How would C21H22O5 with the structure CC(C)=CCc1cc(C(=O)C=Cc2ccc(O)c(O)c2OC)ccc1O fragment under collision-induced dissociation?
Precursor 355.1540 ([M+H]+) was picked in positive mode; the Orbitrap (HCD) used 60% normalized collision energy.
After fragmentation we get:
over 30%: m/z 133.0285 [C8H5O2+], 178.0264 [C9H6O4+], 150.0313 [C8H6O3+]
5 to 30%: m/z 151.0391 [C8H7O3+], 135.0442 [C8H7O2+], 77.0386 [C6H5+], 189.0912 [C12H13O2+], 193.0497 [C10H9O4+], 159.0443 [C10H7O2+], 91.0542 [C7H7+], 147.0442 [C9H7O2+], 69.0699 [C5H9+], 119.0493 [C8H7O+], 105.0335 [C7H5O+], 107.0492 [C7H7O+], 165.0701 [C13H9+]
